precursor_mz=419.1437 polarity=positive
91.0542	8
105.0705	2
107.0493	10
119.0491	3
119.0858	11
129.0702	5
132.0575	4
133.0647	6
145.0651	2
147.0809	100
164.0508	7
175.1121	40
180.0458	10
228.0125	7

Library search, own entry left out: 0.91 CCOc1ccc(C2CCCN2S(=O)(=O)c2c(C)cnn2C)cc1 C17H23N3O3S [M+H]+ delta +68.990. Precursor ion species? [M+H]+. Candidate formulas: C21H23FN2O4S (+0.4 ppm), C15H27N6O2PS2 (-2.5 ppm), C20H28ClFO4S (-4.0 ppm), C14H20F2N8O3S (+4.1 ppm), C13H19F5N6O4 (-5.7 ppm); 206 CHNOPSFCl formulas within 10 ppm. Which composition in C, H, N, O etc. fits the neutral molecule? C21H23FN2O4S. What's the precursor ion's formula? C21H24FN2O4S+. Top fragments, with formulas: 175.1121 C12H15O+, 147.0809 C10H11O+, 119.0858 C9H11+, 107.0493 C7H7O+, 91.0542 C7H7+. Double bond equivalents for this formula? 11. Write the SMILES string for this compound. c1cc(C2CCCN2S(=O)(=O)c2cc3c(cc2F)NC(=O)CC3)ccc1OCC. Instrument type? Bruker timsTOF Pro 2. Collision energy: 40 eV. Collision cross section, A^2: 188.8.
